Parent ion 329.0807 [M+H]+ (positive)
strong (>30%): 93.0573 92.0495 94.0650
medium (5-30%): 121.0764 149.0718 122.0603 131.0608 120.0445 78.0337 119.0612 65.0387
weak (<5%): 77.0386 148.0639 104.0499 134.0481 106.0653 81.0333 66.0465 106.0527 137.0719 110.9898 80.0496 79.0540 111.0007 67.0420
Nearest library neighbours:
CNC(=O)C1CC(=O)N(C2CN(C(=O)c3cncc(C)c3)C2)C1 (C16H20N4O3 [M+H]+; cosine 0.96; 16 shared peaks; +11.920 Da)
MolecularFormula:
C16H13ClN4O2
Any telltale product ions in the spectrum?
77.0386 = phenyl
Unsaturation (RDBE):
12
Can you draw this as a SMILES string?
Cc1ccc(C(=O)NCc2nc(-c3cccc(Cl)c3)no2)cn1
MS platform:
Bruker timsTOF Pro 2
Which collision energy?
60 eV
CCS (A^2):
185.9
